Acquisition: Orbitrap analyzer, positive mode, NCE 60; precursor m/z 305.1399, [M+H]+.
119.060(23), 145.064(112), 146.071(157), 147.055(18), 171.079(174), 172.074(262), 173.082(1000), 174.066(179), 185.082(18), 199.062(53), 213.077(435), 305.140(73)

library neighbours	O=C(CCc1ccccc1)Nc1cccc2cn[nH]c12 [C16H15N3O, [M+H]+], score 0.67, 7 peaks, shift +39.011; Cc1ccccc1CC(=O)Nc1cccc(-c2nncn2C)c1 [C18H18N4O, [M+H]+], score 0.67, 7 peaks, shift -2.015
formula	C18H16N4O
fragments	213.077 C11H9N4O+; 173.082 C9H9N4+; 172.074 C9H8N4+
rdbe	13
smiles	O=C(CCc1ccccc1)Nc1cnc(-c2cccnc2)nc1
name	3-PHENYL-N-[2-(PYRIDIN-3-YL)PYRIMIDIN-5-YL]PROPANAMIDE
